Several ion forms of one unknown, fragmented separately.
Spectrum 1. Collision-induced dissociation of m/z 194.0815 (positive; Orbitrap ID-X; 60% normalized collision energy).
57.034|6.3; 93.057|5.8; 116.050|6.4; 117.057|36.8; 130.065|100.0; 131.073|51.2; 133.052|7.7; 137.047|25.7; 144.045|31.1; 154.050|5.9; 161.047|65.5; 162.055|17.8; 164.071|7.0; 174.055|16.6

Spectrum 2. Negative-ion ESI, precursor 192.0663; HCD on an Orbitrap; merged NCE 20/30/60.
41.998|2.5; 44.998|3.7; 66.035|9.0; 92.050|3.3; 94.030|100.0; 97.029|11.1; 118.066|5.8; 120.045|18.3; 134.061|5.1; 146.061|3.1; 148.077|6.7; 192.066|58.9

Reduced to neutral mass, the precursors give 193.0742 from 194.0815 as [M+H]+; 193.0736 from 192.0663 as [M-H]-.
Formula	C10H11NO3
Fragments	from the [M+H]+ precursor, 161.047 C9H7NO2+; 144.045 C9H6NO+; 131.073 C9H9N+; 130.065 C9H8N+; 117.057 C8H7N+
Smiles	O=C(O)c1ccnc(C2CCCO2)c1
Name	2-(Oxolan-2-yl)pyridine-4-carboxylic acid
